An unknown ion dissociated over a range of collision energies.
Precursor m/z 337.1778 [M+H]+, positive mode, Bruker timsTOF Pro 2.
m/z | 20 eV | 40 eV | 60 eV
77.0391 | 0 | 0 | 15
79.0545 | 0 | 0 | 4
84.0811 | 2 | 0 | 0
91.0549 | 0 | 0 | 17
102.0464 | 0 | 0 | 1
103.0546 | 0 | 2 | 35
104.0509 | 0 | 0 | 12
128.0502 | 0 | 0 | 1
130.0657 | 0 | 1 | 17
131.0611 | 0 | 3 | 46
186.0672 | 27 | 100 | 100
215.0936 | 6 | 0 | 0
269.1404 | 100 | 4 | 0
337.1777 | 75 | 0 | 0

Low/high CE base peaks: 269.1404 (C15H17N4O+) / 186.0672 (C10H8N3O+).
- Which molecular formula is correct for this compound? C18H20N6O
- Proposed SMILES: n1(-c2cccc(C)c2)ncc(C(=O)N2CCCC(n3cccn3)C2)n1
- Which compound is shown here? 1-[2-(3-methylphenyl)-2H-1,2,3-triazole-4-carbonyl]-3-(1H-pyrazol-1-yl)piperidine
